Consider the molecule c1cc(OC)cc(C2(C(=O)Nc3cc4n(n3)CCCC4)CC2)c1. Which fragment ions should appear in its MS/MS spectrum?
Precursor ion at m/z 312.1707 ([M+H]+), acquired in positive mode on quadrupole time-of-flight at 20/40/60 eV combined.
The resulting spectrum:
#peak_mz	rel_int
91.054	0.37
107.049	0.07
115.054	0.15
117.070	0.09
132.057	0.09
147.081	0.30
294.160	0.30
312.171	1.00
